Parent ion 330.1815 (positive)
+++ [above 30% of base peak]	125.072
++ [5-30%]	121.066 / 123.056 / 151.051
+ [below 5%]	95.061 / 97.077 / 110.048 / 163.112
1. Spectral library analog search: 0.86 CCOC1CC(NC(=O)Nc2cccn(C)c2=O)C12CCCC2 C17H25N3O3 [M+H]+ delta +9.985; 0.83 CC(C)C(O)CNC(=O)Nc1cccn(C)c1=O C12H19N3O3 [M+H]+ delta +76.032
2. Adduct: [M+H]+
3. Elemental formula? C18H23N3O3
4. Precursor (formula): C18H24N3O3+
5. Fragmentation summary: 151.051 C7H7N2O2+, 125.072 C6H9N2O+, 123.056 C6H7N2O+, 121.066 C8H9O+, 95.061 C5H7N2+
6. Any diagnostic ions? 121.066 = methoxybenzyl
7. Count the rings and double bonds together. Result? 9
8. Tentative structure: c1ccn(C)c(=O)c1NC(=O)NCC(C)Cc1ccc(OC)cc1
9. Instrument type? Bruker timsTOF Pro 2
10. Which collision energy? 40 eV
11. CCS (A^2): 172.9
